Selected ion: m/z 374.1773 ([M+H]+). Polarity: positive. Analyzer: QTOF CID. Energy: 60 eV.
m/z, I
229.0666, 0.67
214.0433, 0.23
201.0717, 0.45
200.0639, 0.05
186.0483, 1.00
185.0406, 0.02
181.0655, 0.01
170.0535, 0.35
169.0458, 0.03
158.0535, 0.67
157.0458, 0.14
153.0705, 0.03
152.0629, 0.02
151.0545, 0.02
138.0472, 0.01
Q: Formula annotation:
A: C21H24FNO4
Q: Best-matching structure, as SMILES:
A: COc1ccc(-c2ccc(C(=O)NCC(O)C3CCOCC3)c(F)c2)cc1
